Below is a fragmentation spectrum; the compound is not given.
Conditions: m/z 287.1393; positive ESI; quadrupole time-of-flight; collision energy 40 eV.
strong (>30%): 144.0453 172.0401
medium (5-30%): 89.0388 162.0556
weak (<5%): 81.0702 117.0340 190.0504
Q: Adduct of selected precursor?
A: [M+H]+
Q: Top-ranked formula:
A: C16H18N2O3
Q: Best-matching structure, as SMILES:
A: CC1(NC(=O)c2cc3ccccc3c(=O)[nH]2)CCOCC1
